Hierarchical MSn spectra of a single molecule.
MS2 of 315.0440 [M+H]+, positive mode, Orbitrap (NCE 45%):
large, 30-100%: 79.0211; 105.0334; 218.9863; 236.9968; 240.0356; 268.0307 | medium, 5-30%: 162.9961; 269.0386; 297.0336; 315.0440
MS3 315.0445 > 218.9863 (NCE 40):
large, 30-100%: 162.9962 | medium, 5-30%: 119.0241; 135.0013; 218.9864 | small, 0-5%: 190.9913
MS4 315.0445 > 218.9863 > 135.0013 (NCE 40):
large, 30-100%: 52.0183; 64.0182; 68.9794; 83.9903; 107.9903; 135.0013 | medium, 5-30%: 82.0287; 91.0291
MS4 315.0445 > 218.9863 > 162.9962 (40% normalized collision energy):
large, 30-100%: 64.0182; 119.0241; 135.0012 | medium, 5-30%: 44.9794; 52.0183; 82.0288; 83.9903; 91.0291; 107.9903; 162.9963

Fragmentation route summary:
C15H11N2O4S+ -(C6H8O)-> C9H3N2O3S+ -(C3O3)-> C6H3N2S+
C15H11N2O4S+ -(C6H8O)-> C9H3N2O3S+ -(C2O2)-> C7H3N2OS+
1. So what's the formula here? C15H10N2O4S
2. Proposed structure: Nc1c(C(=O)c2ccccc2)sc2[nH]c(=O)c(C(=O)O)cc12
